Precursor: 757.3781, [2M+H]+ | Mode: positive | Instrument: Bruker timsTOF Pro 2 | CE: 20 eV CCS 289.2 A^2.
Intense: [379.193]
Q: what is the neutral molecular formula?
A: C22H23FN4O
